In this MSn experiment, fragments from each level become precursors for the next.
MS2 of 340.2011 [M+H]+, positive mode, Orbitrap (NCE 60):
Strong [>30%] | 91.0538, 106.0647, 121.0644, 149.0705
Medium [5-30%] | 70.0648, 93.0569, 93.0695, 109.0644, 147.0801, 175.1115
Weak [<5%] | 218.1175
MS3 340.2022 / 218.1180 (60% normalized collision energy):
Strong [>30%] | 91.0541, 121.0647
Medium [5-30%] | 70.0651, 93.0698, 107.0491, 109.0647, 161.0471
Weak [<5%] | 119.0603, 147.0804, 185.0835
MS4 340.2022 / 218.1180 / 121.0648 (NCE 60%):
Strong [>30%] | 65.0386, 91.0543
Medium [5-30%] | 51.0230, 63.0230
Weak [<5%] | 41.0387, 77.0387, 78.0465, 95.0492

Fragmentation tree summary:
C20H26N3O2+, minus C7H10N2 gives C13H16NO2+, minus C5H7NO gives C8H9O+
What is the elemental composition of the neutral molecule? C20H25N3O2. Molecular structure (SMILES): N(CCc1cccnc1)C(=O)N1CCCC1Cc1ccccc1OC.
